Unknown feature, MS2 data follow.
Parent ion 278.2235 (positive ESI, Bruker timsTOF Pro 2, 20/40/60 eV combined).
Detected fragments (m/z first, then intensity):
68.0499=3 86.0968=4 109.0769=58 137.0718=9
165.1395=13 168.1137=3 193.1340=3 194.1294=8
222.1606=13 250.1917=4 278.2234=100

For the [M+H]+ case the neutral comes to 278.2235 - 1.0073 = 277.2162 Da.
Formula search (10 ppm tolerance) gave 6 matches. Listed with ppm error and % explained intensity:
C13H28FN3O2 -1.2 ppm, 4%
C16H27N3O +2.9 ppm, 51%
C9H24FN9 +8.5 ppm, 17%
Result: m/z 137.0718 explained (C7H9N2O+, C16H27N3O); not explained (C9H24FN9).
C16H27N3O was retained as the molecular formula: +2.9 ppm, RDBE 5, best fragment agreement.
The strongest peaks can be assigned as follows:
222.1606 C12H20N3O+, loss of butene (C4H8)
194.1294 C10H16N3O+, loss of C6H12
165.1395 C10H17N2+, loss of C6H11NO
137.0718 C7H9N2O+, loss of C9H19N
109.0769 C6H9N2+, loss of C10H19NO
Compound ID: N-cyclobutyl-2-[3,5-dimethyl-1-(2-methylpropyl)-1H-pyrazol-4-yl]-N-methylacetamide; molecular formula C16H27N3O; SMILES Cc1nn(CC(C)C)c(C)c1CC(=O)N(C)C1CCC1
